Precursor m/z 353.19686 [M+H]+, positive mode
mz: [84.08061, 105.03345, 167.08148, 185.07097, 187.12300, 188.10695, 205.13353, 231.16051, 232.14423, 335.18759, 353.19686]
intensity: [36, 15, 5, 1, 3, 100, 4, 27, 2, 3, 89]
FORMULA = C20H24N4O2
FRAGMENTS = 231.16051 C13H19N4+; 205.13353 C12H17N2O+; 188.10695 C12H14NO+; 105.03345 C7H5O+; 84.08061 C5H10N+
SMILES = O=C(NC1CCCN(C(=O)c2ccccc2)C1)c1n[nH]c2c1CCCC2
INSTRUMENT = Orbitrap ID-X
COLLISION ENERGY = NCE 20%
